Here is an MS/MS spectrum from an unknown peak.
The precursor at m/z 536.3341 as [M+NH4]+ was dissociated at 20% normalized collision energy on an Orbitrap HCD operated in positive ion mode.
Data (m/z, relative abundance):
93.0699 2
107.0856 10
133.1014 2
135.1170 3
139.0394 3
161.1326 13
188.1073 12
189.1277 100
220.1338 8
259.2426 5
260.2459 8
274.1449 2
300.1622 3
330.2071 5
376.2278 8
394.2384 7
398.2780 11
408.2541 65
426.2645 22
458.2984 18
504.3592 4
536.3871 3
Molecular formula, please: C28H42N2O7
Assigned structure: COC1CCC=C(C)C(=O)Nc2cc(O)cc(c2)CC(C)CC(OC)C(O)C(C)C=C(C)C1OC(N)=O
